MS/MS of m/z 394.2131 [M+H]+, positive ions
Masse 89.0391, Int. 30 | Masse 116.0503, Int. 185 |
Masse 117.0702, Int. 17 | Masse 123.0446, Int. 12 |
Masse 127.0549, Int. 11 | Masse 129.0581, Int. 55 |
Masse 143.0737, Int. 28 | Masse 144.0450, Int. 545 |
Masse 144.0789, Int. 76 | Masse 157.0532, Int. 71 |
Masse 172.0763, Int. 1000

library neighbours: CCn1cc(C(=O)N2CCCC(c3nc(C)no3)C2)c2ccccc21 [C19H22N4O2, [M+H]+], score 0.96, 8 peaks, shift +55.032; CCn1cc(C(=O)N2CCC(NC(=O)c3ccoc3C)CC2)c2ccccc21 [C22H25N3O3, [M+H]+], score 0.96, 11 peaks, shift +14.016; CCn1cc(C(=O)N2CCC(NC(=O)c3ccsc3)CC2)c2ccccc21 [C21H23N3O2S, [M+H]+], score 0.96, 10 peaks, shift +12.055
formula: C23H27N3O3
fragments: 172.0763 C11H10NO+; 144.0450 C9H6NO+; 116.0503 C8H6N+
groups: amide; benzene ring; indole; piperidine; furan
smiles: CCn1cc(C(=O)N2CCC(NC(=O)c3cc(C)oc3C)CC2)c2ccccc21
instrument: Bruker timsTOF Pro 2
collision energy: 60 eV
ccs: 203.7
